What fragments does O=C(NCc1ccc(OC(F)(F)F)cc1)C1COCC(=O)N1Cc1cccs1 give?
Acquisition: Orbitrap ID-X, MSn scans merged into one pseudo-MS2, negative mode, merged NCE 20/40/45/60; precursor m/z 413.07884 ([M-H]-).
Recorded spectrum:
**LARGE (above 30% of base peak)** 82.99549
**MEDIUM (5-30%)** 56.98012,84.98982,138.03711,170.02708,413.07654
**SMALL (below 5%)** 196.04343
